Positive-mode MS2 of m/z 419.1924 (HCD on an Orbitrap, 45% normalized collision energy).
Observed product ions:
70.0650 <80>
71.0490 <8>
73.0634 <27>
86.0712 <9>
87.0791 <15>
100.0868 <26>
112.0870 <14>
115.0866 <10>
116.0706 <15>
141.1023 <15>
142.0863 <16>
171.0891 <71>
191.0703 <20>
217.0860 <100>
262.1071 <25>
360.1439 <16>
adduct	[M+H]+
formula	C20H26N4O6
smiles	N(C(=O)C(C)Oc1ccc2c(CC)cc(=O)oc2c1)C(CCCN=C(N)N)C(=O)O
name	EiM08-08824
